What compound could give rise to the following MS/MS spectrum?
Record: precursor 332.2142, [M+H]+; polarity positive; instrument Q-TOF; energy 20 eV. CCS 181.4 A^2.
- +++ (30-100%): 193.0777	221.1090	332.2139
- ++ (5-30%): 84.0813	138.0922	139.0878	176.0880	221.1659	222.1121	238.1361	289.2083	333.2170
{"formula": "C19H26FN3O", "smiles": "O=C(NCC1(C2CC2)CC1)N1CCC(Nc2ccccc2F)CC1"}
